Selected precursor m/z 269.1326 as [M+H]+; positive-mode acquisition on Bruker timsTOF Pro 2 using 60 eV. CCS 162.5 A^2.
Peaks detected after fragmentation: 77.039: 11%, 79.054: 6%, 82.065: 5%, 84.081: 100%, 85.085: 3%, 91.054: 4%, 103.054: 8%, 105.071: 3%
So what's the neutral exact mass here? 268.1245. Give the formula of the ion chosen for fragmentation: C13H21N2O2S+. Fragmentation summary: 103.054 C8H7+, 84.081 C5H10N+, 82.065 C5H8N+, 79.054 C6H7+, 77.039 C6H5+. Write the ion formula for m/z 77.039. C6H5+. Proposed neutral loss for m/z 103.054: C5H14N2O2S. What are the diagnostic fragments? 91.054 = benzyl/tropylium, 84.081 = tetrahydropyridinium (piperidine type), 77.039 = phenyl. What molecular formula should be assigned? C13H20N2O2S. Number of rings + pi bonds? 5. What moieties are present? secondary amine; sulfonamide; benzene ring; piperidine. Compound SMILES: CCc1ccccc1S(=O)(=O)NC1CCCNC1. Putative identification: 2-ethyl-N-[(3S)-piperidin-3-yl]benzene-1-sulfonamide.
